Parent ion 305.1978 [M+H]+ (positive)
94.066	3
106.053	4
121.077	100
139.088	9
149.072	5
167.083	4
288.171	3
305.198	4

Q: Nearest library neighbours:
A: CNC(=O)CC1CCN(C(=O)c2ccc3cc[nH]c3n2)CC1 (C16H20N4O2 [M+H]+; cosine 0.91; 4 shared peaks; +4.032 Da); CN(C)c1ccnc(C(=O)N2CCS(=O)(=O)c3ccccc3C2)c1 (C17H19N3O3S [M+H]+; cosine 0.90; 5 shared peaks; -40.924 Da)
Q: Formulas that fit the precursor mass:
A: C16H24N4O2 (+2.0 ppm), C14H29N2O3P (-3.5 ppm), C11H24F4N4O (+6.2 ppm), C15H28O6 (+6.4 ppm); 12 CHNOPSFCl formulas within 10 ppm
Q: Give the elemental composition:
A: C16H24N4O2
Q: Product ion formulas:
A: 149.072 C8H9N2O+, 139.088 C7H11N2O+, 121.077 C7H9N2+
Q: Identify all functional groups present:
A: amide, pyridine, piperidine
Q: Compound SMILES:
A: CN(C)c1ccnc(C(=O)N2CCCC(CCC(N)=O)C2)c1
Q: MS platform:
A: Bruker timsTOF Pro 2
Q: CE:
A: 40 eV
Q: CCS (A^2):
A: 172.6
